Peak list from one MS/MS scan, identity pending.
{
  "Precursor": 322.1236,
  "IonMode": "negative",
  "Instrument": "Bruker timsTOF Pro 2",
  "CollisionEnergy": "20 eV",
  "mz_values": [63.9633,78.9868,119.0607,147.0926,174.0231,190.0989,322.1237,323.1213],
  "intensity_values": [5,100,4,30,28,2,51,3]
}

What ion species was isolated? [M-H]-. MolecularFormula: C15H21N3O3S. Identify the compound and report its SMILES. CS(=O)(=O)C1CCN(C(=O)Nc2ccc(C3CCC3)cn2)C1.
